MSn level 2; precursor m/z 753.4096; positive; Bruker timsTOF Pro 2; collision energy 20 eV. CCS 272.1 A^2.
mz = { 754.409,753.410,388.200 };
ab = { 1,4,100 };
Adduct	[2M+Na]+
Formula	C22H27N3O2
